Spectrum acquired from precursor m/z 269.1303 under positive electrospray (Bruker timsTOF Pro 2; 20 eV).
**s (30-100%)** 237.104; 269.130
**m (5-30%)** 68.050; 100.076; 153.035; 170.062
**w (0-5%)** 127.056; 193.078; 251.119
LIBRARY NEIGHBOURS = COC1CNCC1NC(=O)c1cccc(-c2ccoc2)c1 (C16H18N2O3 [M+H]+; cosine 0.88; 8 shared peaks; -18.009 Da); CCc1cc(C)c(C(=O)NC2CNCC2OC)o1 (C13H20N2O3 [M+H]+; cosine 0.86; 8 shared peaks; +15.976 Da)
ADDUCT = [M+H]+
CANDIDATE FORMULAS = C8H21ClN6S (-2.5 ppm), C13H17FN2O3 (+2.6 ppm), C11H14F2N6 (-6.6 ppm), C13H17F5 (-7.5 ppm), C21H16 (-8.1 ppm); 20 CHNOPSFCl formulas within 10 ppm
FORMULA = C13H17FN2O3
FRAGMENTS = 237.104 C12H14FN2O2+, 193.078 C10H10FN2O+, 170.062 C8H9FNO2+, 153.035 C8H6FO2+, 100.076 C5H10NO+, 68.050 C4H6N+
GROUPS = amide, methoxy, secondary amine, benzene ring, pyrrolidine, aryl fluoride
SMILES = COc1cccc(C(=O)NC2CNCC2OC)c1F
